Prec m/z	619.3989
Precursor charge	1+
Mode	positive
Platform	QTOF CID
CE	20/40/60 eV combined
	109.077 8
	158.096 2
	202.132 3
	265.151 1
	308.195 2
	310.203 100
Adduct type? [2M+H]+
From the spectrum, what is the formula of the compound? C18H23N5
Formula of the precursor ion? C36H47N10+
Which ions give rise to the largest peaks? 310.203 C18H24N5+, 202.132 C12H16N3+, 109.077 C6H9N2+
Identify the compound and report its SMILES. Cc1ccc(C)c(-n2ncc(NC(C)c3cnn(C)c3)c2C)c1
